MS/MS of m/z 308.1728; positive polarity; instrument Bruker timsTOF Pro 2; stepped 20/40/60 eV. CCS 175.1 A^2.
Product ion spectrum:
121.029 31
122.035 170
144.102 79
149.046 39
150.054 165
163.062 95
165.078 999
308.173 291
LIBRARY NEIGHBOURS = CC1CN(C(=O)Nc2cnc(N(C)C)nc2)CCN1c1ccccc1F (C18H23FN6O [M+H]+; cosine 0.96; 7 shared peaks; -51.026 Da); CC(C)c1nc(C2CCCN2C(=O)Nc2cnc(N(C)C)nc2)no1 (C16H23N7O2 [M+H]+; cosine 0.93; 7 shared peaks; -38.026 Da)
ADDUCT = [M+H]+
FORMULA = C14H21N5O3
FRAGMENTS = 165.078 C7H9N4O+; 150.054 C8H8NO2+; 122.035 C5H4N3O+
SMILES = CC1CC(C(=O)O)CN(C(=O)Nc2cnc(N(C)C)nc2)C1
